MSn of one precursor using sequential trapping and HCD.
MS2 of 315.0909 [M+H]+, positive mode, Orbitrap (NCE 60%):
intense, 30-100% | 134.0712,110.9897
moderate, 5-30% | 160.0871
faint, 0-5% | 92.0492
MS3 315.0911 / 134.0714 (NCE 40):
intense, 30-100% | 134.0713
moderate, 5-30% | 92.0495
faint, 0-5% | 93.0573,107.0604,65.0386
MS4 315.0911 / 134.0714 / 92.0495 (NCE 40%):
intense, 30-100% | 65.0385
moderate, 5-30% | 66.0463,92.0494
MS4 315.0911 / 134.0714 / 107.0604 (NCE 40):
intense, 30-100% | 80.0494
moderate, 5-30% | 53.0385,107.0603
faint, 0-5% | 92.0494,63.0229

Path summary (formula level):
C15H15N4O2S+, minus C8H7NO2S gives C7H8N3+, minus CH2N2 gives C6H6N+
C15H15N4O2S+, minus C8H7NO2S gives C7H8N3+, minus CHN gives C6H7N2+
{"formula": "C15H14N4O2S", "name": "N-(1H-1,3-BENZODIAZOL-2-YL)-2-[(THIOPHEN-3-YL)FORMAMIDO]PROPANAMIDE", "smiles": "CC(NC(=O)c1ccsc1)C(=O)Nc1nc2ccccc2[nH]1"}
